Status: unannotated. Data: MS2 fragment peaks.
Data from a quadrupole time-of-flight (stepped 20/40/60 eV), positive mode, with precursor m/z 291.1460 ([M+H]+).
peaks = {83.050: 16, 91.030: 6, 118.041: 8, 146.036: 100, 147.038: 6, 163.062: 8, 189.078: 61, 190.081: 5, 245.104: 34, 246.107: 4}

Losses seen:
C2H6O (ethanol) to 245.104
Top-ranked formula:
C14H18N4O3
Determine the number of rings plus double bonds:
8
Give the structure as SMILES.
O=C(NC(C)C(C)C(=O)OCC)c1cc2ncccn2n1
